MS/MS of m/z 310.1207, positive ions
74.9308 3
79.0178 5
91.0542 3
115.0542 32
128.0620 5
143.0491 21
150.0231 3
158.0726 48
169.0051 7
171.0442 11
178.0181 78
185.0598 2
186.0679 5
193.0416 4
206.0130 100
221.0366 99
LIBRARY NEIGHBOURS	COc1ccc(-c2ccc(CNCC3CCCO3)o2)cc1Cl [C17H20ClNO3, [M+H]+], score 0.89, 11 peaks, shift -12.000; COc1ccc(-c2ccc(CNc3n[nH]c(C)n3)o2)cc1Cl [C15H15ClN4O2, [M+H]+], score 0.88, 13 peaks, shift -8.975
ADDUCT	[M+H]+
NEUTRAL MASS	309.1132
FORMULA	C16H20ClNO3
PRECURSOR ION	C16H21ClNO3+
FRAGMENTS	221.0366 C12H10ClO2+, 206.0130 C11H7ClO2+, 178.0181 C10H7ClO+, 171.0442 C11H7O2+, 143.0491 C10H7O+
SMILES	CCC(CO)NCc1ccc(-c2ccc(OC)c(Cl)c2)o1
INSTRUMENT	Orbitrap ID-X
COLLISION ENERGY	NCE 60%
